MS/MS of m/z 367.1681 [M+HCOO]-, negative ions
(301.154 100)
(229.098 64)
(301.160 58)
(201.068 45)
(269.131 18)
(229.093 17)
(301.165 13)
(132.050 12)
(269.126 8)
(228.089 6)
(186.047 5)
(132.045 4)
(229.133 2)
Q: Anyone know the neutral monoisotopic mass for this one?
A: 322.1693
Q: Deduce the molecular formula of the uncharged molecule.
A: C17H23FN2O3
Q: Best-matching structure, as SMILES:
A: COC1(C)CC(NC(=O)c2ccc(F)c(NC(C)=O)c2)C1(C)C
Q: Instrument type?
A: Bruker timsTOF Pro 2
Q: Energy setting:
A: 40 eV
Q: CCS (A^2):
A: 188.9
